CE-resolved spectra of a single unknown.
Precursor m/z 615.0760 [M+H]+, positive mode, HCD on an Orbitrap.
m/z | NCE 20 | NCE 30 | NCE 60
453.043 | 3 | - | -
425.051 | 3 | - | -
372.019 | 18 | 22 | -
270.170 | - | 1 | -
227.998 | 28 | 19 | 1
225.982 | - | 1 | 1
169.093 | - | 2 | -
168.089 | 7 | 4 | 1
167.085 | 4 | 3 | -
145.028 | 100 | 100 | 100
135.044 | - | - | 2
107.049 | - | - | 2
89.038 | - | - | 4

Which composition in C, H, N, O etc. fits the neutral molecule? C29H24Cl2N2O7S. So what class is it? Carboxylic acids and derivatives / Amino acids, peptides, and analogues. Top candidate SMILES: CS(=O)(=O)c1cccc(CC(NC(=O)c2c(Cl)cc3c(c2Cl)CCN(C(=O)c2ccc4ccoc4c2)C3)C(=O)O)c1. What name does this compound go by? Lifitegrast.
